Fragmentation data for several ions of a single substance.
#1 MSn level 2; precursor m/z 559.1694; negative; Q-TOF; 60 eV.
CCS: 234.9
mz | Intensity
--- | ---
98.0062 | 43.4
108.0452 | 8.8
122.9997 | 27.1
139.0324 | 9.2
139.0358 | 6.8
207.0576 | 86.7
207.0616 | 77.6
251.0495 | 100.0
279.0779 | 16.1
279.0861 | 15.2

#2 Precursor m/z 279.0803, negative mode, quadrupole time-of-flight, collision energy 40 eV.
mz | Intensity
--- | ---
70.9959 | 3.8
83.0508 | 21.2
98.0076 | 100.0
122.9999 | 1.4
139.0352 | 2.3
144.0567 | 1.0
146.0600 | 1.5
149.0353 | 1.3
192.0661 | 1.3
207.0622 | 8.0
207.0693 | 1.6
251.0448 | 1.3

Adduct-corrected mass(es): 280.0883 from 559.1694 as [2M-H]-, 280.0876 from 279.0803 as [M-H]-.
1. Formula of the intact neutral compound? C13H16N2O3S
2. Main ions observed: from the [M-H]- precursor, 98.0076 C4H4NS-, 83.0508 C5H7O-
3. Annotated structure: Cc1csc(C2(NC(=O)C3CC3C(=O)O)CCC2)n1
4. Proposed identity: 2-{[1-(4-methyl-1,3-thiazol-2-yl)cyclobutyl]carbamoyl}cyclopropane-1-carboxylic acid
